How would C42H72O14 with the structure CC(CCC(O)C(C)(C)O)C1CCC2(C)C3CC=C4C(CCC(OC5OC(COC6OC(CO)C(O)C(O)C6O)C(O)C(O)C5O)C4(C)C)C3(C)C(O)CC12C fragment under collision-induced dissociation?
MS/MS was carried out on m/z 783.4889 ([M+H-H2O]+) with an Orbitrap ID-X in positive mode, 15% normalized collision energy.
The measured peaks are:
m/z 441.3727  999 C30H49O2+; 423.3618  826 C30H47O+; 459.3835  202 C30H51O3+; 405.3524  197 C30H45+; 145.0494  158 C6H9O4+; 163.0599  142 C6H11O5+.
